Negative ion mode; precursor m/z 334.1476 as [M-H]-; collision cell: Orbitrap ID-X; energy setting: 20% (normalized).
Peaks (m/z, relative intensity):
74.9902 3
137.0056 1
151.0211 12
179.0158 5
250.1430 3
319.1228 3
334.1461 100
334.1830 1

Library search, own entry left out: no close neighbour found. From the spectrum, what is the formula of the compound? C18H25NO3S. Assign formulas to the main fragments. 179.0158 C9H7O2S-; 151.0211 C8H7OS-. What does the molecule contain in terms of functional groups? lactam; ketone; thiophene. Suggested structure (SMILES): CCCCC(CC)CN1C(=O)C(O)=C(C(C)=O)C1c1cccs1. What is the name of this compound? 4-acetyl-1-(2-ethylhexyl)-3-hydroxy-5-(2-thienyl)-1,5-dihydro-2H-pyrrol-2-one.
